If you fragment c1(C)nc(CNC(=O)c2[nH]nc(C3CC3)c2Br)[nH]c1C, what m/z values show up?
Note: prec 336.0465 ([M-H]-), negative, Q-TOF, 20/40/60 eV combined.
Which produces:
MAJOR (above 30% of base peak):
227.9775, 184.9719
MODERATE (5-30%):
336.0447, 228.9755, 78.9179
MINOR (below 5%):
185.9711
